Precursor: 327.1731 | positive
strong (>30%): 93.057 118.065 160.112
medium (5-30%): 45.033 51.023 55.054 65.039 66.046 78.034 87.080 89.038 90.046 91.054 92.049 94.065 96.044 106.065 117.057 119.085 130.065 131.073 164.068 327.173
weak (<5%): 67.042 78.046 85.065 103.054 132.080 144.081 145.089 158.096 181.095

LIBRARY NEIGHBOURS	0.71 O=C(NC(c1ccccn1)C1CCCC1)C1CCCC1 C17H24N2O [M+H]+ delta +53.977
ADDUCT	[M+H]+
FORMULA	C16H26N2O3S
SMILES	COCC(C)CS(=O)(=O)N1CCCC1CCc1ccccn1
INSTRUMENT	Orbitrap ID-X, MSn scans merged into one pseudo-MS2
COLLISION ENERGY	NCE 20/40/45/60 merged
